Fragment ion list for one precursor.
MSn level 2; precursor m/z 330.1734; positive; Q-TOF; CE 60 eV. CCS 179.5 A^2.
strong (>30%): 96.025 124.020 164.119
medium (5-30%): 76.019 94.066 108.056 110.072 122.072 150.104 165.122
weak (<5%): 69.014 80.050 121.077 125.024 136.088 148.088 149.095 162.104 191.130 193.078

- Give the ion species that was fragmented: [M+H]+
- Any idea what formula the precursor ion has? C17H21FN5O+
- Formula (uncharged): C17H20FN5O
- Hydrogen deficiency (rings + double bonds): 10
- Structure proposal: [nH]1nc(C2(C)CC2)cc1N1CCN(C(=O)c2ccncc2F)CC1
